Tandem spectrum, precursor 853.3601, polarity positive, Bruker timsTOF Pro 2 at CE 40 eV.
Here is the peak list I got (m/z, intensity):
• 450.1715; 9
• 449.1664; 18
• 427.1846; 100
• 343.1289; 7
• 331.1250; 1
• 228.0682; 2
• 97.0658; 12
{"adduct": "[2M+H]+", "formula": "C21H25F3N2O4", "smiles": "C1(=O)CCCN1c1cc(C(=O)N2CC(C)OC3(CCCOC3)C2)cc(C(F)(F)F)c1"}
